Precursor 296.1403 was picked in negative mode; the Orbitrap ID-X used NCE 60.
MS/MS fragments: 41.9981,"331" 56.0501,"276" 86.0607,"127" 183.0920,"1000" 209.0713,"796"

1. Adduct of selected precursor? [M-H]-
2. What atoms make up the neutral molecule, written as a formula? C17H19N3O2
3. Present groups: urea; benzene ring; pyridine; morpholine
4. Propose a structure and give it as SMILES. Cc1ccc(-c2cccnc2)cc1NC(=O)N1CCOCC1
